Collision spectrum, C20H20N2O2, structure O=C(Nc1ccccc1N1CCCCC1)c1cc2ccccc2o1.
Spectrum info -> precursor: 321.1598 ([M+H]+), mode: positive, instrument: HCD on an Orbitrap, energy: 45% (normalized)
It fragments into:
145.0282 100 C9H5O2+
147.0438 23 C9H7O2+
171.0917 59 C11H11N2+
172.0995 33 C11H12N2+
173.1074 21 C11H13N2+
175.1229 88 C11H15N2+
303.1493 16 C20H19N2O+
321.1596 14 C20H21N2O2+
